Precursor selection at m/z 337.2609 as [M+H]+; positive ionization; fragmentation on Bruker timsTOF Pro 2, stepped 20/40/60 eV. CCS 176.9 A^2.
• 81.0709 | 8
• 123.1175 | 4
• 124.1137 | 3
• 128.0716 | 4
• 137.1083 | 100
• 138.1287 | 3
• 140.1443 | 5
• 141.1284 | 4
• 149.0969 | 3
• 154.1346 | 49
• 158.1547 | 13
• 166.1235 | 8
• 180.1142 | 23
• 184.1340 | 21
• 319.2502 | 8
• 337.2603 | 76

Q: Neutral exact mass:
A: 336.2525
Q: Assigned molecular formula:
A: C18H32N4O2
Q: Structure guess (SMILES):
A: Cc1nn(C)c(C)c1CCNC(=O)N1CCCC1(CO)CC(C)C
Q: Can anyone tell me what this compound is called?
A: 2-(hydroxymethyl)-2-(2-methylpropyl)-N-[2-(1,3,5-trimethyl-1H-pyrazol-4-yl)ethyl]pyrrolidine-1-carboxamide
